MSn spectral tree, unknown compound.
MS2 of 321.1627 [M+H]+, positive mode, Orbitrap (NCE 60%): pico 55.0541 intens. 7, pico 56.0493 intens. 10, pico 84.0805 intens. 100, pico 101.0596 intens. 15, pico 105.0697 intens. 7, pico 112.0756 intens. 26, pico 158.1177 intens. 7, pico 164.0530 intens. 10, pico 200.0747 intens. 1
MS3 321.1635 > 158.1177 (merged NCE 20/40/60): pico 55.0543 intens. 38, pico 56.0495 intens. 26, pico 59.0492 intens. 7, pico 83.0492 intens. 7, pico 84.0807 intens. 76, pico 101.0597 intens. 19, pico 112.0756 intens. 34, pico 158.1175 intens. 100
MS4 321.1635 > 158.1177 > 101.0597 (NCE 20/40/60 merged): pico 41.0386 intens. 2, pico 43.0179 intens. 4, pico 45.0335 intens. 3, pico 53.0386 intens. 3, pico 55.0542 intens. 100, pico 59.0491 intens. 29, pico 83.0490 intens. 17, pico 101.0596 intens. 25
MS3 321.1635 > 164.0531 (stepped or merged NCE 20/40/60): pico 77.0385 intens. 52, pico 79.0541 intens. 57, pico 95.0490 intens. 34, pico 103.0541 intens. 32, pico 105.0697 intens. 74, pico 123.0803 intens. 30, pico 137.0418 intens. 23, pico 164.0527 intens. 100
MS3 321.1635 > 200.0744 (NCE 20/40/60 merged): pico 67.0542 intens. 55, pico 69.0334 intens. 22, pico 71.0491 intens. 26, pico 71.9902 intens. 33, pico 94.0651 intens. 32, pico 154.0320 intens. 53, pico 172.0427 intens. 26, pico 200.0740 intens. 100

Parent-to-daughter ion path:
C17H25N2O2S+ -(C9H9NS)-> C8H16NO2+ -(C3H7N)-> C5H9O2+
C17H25N2O2S+ -(C8H15NO2)-> C9H10NS+
C17H25N2O2S+ -(C8H11N)-> C9H14NO2S+
Q: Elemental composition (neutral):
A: C17H24N2O2S
Q: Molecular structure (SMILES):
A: CCOC(=O)C1CCCN(C(=S)Nc2cc(C)cc(C)c2)C1
Q: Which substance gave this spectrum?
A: ethyl 1-[(3,5-dimethylanilino)carbothioyl]-3-piperidinecarboxylate
